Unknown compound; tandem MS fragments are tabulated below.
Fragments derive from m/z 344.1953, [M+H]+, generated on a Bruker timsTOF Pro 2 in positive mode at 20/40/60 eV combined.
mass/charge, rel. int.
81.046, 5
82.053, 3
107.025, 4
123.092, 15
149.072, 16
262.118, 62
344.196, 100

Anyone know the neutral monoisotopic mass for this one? 343.1871. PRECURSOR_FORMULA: C17H25F3N3O+. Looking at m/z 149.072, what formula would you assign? C8H9N2O+. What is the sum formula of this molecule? C17H24F3N3O. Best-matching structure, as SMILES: O=C(c1cnc2n1CCCC2)N(CCC(F)(F)F)C1CCCCC1. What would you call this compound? N-cyclohexyl-N-(3,3,3-trifluoropropyl)-5H,6H,7H,8H-imidazo[1,2-a]pyridine-3-carboxamide.
